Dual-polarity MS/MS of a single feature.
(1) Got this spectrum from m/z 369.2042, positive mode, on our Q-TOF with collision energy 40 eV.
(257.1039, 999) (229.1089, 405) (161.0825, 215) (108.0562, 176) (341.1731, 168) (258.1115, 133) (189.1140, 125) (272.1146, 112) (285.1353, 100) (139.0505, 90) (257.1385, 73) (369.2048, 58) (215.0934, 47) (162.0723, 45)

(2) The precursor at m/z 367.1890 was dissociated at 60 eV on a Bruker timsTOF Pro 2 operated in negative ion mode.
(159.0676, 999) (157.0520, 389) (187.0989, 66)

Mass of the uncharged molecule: 368.1969 from 369.2042 as [M+H]+; 368.1963 from 367.1890 as [M-H]-.
{"formula": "C19H24N6O2", "fragments": "from the [M+H]+ precursor, 341.1731 C17H21N6O2+; 229.1089 C12H13N4O+; 189.1140 C10H13N4+; 161.0825 C8H9N4+; 108.0562 C5H6N3+", "smiles": "CCCc1noc(CCCC(=O)Nc2ccc3nnc(C4CCC4)n3c2)n1"}
